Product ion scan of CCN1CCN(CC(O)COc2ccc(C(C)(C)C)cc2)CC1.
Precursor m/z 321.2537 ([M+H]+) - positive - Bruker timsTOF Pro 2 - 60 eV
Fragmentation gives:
70.066 52 (C4H8N+)
72.081 29 (C4H10N+)
84.081 100 (C5H10N+)
85.076 26 (C4H9N2+)
91.055 28 (C7H7+)
97.076 59 (C5H9N2+)
98.084 29 (C5H10N2+)
105.070 42 (C8H9+)
111.092 20 (C6H11N2+)
112.100 30 (C6H12N2+)
113.107 23 (C6H13N2+)
114.092 20 (C6H12NO+)
CCS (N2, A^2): 188.2
